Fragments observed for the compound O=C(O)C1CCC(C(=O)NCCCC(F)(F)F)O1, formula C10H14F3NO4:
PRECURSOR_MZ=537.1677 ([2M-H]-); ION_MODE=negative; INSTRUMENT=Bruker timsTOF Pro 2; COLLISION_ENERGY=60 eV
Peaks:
up to 5%: 97.030 140.053 158.044 85.029 [C4H5O2-] 136.040 [C7H6NO2-] 90.034 [C6H4N-]
5 to 30%: 184.078 [C9H11FNO2-] 164.072 [C9H10NO2-] 86.041 [C4H5FN-] 137.061 [C8H9O2-] 136.043
over 30%: 268.080 [C10H13F3NO4-]
